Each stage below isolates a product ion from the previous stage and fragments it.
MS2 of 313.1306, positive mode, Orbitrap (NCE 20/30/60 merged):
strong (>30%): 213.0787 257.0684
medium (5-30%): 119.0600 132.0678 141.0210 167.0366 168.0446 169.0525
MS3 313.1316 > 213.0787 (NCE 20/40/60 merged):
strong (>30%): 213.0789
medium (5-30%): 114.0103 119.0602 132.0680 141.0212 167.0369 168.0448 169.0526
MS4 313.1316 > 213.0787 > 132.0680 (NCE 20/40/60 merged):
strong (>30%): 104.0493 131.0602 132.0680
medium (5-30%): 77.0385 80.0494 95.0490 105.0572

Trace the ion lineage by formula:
C15H22ClN2O3+ -(C5H8O2)-> C10H14ClN2O+ -(C2H6ClO)-> C8H8N2+
Q: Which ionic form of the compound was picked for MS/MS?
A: [M+H]+
Q: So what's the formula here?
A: C15H21ClN2O3
Q: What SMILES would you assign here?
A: CC(C)(C)OC(=O)Nc1ccc(Cl)cc1N1CCOCC1
